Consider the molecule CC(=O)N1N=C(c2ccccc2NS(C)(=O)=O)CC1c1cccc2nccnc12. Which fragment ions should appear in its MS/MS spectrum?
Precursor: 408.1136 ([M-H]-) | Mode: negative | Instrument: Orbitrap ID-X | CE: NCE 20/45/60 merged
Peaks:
strong [above 30% of base peak]: 78.9851, 408.1124, 63.9617 | medium [5-30%]: 143.0604, 58.0292, 186.0659, 271.0974, 328.1192, 158.0712, 93.9960, 258.1019, 256.0862, 269.0816, 41.9980 | weak [below 5%]: 200.0815, 144.0556
